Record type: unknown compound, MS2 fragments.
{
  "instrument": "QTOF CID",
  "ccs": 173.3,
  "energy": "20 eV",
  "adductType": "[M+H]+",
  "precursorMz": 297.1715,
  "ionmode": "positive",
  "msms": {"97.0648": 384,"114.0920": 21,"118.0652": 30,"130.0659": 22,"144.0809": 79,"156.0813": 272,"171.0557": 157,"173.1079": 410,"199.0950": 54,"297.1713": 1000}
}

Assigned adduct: [M+H]+. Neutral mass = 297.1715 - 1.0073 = 296.1642 Da.
Searched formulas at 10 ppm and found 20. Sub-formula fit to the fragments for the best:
C17H20N4O +1.7 ppm, 96%
C14H21FN4O2 -2.1 ppm, 66%
C15H25N2O2P -3.9 ppm, 66%
C10H25N4O4P +9.7 ppm, 80%
Best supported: C17H20N4O, mass error +1.7 ppm, RDBE 10.
Interpreting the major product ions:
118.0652 C8H8N+, loss of C9H13N3O
97.0648 C6H9O+, loss of C11H12N4
Pretty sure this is CC1(C)CC1C(=O)N1CCc2c(nnn2-c2ccccc2)C1 - formula checks out as C17H20N4O.
